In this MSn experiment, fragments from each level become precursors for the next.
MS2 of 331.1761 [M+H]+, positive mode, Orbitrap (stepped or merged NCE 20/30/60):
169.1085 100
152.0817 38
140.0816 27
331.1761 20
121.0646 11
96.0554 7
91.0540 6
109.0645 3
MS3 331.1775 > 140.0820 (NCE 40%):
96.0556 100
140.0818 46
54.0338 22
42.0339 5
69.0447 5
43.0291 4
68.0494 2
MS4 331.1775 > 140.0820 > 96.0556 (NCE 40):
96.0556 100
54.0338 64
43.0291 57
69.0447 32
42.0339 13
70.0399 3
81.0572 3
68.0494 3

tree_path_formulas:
C17H23N4O3+ -(C11H13NO2)-> C6H10N3O+ -(C2H4O)-> C4H6N3+
- So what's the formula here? C17H22N4O3
- Compound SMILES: COc1ccccc1CCC(=O)NCc1nnc2n1CCOCC2
